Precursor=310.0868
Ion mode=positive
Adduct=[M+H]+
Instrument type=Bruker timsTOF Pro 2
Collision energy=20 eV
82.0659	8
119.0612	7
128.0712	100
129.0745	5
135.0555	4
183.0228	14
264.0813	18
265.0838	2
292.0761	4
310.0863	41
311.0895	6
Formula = C13H15N3O4S
Smiles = Cc1ncc(S(=O)(=O)N2CC(C)C(C(=O)O)C2)cc1C#N
Name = rac-(3R,4R)-1-[(5-cyano-6-methylpyridin-3-yl)sulfonyl]-4-methylpyrrolidine-3-carboxylic acid
